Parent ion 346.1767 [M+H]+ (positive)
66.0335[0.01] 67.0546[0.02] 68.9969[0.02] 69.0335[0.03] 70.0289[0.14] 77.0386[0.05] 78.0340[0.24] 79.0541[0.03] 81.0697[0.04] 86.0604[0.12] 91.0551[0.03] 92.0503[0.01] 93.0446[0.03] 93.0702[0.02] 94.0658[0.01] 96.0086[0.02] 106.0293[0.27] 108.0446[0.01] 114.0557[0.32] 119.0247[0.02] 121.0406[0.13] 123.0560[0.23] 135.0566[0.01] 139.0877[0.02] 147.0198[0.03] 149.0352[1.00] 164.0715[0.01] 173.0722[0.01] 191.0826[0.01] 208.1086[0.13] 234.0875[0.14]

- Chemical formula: C18H23N3O4
- What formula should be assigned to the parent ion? C18H24N3O4+
- Annotated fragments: 149.0352 C7H5N2O2+; 114.0557 C5H8NO2+; 106.0293 C6H4NO+
- Which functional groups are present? amide, pyridine, morpholine
- Which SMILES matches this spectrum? O=C(Nc1ccc(C(=O)N2CCOCC2)cn1)C1CCOC1C1CC1
- Instrument: Bruker timsTOF Pro 2
- Collision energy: 60 eV
- CCS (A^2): 191.6
